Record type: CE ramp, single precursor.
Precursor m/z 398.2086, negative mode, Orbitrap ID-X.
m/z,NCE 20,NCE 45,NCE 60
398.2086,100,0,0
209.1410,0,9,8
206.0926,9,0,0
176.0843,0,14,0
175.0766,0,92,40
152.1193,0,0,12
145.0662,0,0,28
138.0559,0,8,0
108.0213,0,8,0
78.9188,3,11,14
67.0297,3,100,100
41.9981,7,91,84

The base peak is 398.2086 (C22H28N3O4-) when the collision energy is low and 67.0297 (C3H3N2-) when it is high.
Adduct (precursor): [M-H]-
What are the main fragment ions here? 176.0843 C11H12O2-; 175.0766 C11H11O2-; 152.1193 C8H14N3-; 145.0662 C10H9O-; 67.0297 C3H3N2-; 41.9981 CNO-
Molecular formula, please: C22H29N3O4
Q: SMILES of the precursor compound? OC1CC(Cn2ccnc2)CC1NC(=O)C1(c2ccc(OC)cc2)CCOCC1
